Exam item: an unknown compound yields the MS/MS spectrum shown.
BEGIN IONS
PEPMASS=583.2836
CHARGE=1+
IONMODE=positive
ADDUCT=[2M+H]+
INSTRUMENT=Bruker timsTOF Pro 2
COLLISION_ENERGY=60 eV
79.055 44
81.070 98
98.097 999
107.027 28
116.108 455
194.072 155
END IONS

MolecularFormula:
C15H18FN3O2
Functional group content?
alcohol; nitrile; urea; benzene ring; aryl fluoride
Molecule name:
1-[(5-cyano-2-fluorophenyl)methyl]-3-(2-hydroxycyclohexyl)urea
Predicted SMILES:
N#Cc1ccc(F)c(CNC(=O)NC2CCCCC2O)c1
